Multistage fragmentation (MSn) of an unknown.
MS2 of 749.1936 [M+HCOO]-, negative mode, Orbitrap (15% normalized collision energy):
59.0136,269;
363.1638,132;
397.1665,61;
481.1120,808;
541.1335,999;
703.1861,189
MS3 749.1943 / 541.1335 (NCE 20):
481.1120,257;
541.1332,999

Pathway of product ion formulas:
C34H37O19-, minus C7H12O7 gives C27H25O12-
Q: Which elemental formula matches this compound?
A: C33H36O17
Q: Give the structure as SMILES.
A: COc1c(C2OCC(OC(C)=O)C(OC(C)=O)C2OC(C)=O)c(O)cc2oc(-c3ccc(OC4OC(CO)C(O)C(O)C4O)cc3)cc(=O)c12
